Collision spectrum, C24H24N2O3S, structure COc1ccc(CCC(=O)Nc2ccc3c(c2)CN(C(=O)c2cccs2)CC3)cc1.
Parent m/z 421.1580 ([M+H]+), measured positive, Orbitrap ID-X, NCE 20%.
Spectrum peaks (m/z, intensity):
strong (>30%): 110.990 [C5H3OS+] 259.090 [C14H15N2OS+] 421.158 [C24H25N2O3S+]
medium (5-30%): 121.065 [C8H9O+] 309.160 [C19H21N2O2+]
weak (<5%): 293.165 [C19H21N2O+] 337.155 [C20H21N2O3+]
